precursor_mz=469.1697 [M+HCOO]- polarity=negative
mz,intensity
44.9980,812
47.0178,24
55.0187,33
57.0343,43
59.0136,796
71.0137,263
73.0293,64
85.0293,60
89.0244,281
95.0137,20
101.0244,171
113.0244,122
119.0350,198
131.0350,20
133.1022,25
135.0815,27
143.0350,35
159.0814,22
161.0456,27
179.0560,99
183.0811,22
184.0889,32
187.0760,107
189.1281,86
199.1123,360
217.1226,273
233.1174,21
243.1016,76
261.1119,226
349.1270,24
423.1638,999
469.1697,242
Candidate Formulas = C12H25ClN10O5 (+4.0 ppm), C21H28O9 (-4.3 ppm), C12H30FN4O9P (-4.6 ppm); 88 CHNOPSFCl formulas within 5 ppm
Formula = C21H28O9
Fragments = 423.1638 C21H27O9-, 199.1123 C14H15O-, 89.0244 C3H5O3-, 59.0136 C2H3O2-, 44.9980 CHO2-
Name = Crepidiaside B
Smiles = CC1=C2C(=O)C=C(COC3OC(CO)C(O)C(O)C3O)C2C2OC(=O)C(C)C2CC1
Main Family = Asteraceae
Instrument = Orbitrap ID-X, MSn scans merged into one pseudo-MS2
Collision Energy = stepped or merged NCE 15/20/40/60
